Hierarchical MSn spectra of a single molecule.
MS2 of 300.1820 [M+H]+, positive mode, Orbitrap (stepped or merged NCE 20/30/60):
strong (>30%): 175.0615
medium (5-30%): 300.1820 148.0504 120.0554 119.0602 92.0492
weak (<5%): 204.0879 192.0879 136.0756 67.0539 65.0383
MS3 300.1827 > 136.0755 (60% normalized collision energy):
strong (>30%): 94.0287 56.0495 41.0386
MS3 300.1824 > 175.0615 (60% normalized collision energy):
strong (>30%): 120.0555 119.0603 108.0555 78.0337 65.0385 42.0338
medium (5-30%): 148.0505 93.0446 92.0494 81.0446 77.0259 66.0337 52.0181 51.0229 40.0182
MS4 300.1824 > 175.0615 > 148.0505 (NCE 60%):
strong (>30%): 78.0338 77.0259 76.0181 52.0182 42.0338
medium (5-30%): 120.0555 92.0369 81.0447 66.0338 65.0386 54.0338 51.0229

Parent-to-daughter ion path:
C16H22N5O+ -(C8H12N4)-> C8H10NO+
C16H22N5O+ -(C8H15N)-> C8H7N4O+ -(CHN)-> C7H6N3O+
Q: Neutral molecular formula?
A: C16H21N5O
Q: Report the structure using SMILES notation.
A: Cn1ccc(-c2[nH]ncc2C(=O)NC2CC23CCCCC3)n1
